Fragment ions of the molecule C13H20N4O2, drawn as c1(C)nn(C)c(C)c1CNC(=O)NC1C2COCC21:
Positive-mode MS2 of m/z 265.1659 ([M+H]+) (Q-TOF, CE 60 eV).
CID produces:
major [above 30% of base peak]: m/z 109.076 [C6H9N2+]	111.092 [C6H11N2+]	123.092 [C7H11N2+]
moderate [5-30%]: m/z 82.065 [C5H8N+]	94.065 [C6H8N+]	95.061 [C5H7N2+]	96.081	166.098 [C8H12N3O+]
